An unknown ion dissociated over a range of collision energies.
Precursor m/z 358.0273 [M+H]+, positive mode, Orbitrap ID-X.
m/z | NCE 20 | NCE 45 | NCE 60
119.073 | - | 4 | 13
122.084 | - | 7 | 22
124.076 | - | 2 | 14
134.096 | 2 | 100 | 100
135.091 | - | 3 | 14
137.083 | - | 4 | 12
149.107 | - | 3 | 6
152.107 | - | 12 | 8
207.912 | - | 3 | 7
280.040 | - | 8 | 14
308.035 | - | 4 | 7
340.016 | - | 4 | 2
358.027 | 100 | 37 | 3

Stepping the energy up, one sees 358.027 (C15H15Cl3N3O+) lose its lead to 134.096 (C9H12N+).
FRAGMENTS: 280.040 C13H12Cl2N3+, 135.091 C8H11N2+, 134.096 C9H12N+, 119.073 C8H9N+
FORMULA: C15H14Cl3N3O
SMILES: Cc1ccnc(C(C)C)c1NC(=O)c1cc(Cl)c(Cl)nc1Cl
